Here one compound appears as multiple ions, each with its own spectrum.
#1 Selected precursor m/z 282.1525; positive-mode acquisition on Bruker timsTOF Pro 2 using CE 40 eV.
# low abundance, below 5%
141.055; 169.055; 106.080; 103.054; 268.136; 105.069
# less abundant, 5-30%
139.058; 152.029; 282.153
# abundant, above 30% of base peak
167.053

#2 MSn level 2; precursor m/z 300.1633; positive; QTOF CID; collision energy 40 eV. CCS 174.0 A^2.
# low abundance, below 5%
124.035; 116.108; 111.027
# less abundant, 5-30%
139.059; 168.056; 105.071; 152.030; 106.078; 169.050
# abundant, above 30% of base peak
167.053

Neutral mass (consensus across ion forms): 299.1558 from 282.1525 as [M+H-H2O]+, 299.1560 from 300.1633 as [M+H]+
{"formula": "C15H25NO3S", "fragments": "from the [M+H-H2O]+ precursor, 167.053 C9H11OS+, 152.029 C8H8OS+, 139.058 C8H11S+", "smiles": "CN(CC(C)(CO)CO)C(=O)c1ccc(C(C)(C)C)s1"}
